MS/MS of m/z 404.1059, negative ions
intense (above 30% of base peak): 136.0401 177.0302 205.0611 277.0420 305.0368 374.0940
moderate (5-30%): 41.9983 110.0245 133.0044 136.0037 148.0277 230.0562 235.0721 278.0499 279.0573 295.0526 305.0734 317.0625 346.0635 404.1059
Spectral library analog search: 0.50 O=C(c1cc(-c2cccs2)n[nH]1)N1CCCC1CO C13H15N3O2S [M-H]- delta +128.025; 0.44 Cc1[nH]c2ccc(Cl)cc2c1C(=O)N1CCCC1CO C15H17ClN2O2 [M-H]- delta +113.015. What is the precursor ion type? [M-H]-. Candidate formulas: C19H17F2N3O5 (-1.1 ppm), C22H16FN3O4 (+1.7 ppm), C12H23ClF2N5O4P (-3.1 ppm), C17H17ClFN7O2 (+3.8 ppm); 86 CHNOPSFCl formulas within 5 ppm. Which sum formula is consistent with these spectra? C19H17F2N3O5. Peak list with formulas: 374.0940 C18H14F2N3O4-, 205.0611 C10H9N2O3-, 177.0302 C8H5N2O3-. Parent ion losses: CH2O (formaldehyde) to 374.0940. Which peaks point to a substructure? 41.9983 = cyanate. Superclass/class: Organoheterocyclic compounds > Pyridines and derivatives > Pyridinecarboxylic acids and derivatives. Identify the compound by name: Cabotegravir. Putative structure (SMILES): N(Cc1ccc(F)cc1F)C(=O)c1cn2c(c(O)c1=O)C(=O)N1C(C)COC1C2. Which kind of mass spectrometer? Orbitrap ID-X. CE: NCE 45.
